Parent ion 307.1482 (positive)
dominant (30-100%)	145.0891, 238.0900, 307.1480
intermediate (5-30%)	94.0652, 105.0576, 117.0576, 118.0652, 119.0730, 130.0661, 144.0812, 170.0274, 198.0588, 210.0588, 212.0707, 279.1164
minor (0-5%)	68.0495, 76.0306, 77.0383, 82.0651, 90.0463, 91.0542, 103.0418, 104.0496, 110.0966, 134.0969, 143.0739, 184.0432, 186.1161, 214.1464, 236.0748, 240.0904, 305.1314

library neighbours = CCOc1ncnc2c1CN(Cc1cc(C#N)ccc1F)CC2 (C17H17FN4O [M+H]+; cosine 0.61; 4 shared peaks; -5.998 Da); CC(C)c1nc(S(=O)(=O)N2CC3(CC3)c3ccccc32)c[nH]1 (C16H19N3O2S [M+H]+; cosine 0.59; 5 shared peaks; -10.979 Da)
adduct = [M+H]+
neutral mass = 306.1402
formula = C16H22N2O2S
smiles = CCS(=O)(=O)c1ccc(N2CCC(N3CC=CC3)C2)cc1
instrument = Bruker timsTOF Pro 2
collision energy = stepped 20/40/60 eV
ccs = 181.0
